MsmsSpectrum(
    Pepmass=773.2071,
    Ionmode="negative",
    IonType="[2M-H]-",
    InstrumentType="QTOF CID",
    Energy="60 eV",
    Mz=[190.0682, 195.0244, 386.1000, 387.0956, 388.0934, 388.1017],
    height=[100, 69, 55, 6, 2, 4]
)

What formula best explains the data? C16H19F2N3O4S. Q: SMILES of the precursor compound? O=C(NCC1(O)CCC(F)(F)CC1)c1cc2c(=O)n(C)c(=O)n(C)c2s1.
